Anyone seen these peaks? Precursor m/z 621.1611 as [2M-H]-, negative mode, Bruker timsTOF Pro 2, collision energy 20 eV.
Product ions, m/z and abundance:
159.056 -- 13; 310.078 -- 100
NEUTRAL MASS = 311.0841
FORMULA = C15H13N5OS
FRAGMENTS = 310.078 C15H12N5OS-, 159.056 C9H7N2O-
SMILES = O=c1[nH]c2ccc(C(C)Nc3ncnc4sccc34)cc2[nH]1
